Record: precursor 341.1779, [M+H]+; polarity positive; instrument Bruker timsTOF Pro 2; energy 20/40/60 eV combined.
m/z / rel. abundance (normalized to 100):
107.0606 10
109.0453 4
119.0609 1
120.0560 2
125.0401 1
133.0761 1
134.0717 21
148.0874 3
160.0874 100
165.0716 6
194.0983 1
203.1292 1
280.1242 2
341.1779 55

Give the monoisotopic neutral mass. 340.1699
Which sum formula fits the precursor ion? C19H22FN4O+
Interpret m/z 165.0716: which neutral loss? C9H12N4
Which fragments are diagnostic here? 109.0453 = fluorobenzyl
Predicted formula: C19H21FN4O
What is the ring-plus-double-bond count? 11
Contained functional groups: tertiary amine; benzene ring; morpholine; imidazole; pyrimidine; aryl fluoride
Which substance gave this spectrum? 4-({5,7-dimethylimidazo[1,2-a]pyrimidin-2-yl}methyl)-2-(4-fluorophenyl)morpholine
Suggested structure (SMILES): Cc1cc(C)n2cc(CN3CCOC(c4ccc(F)cc4)C3)nc2n1
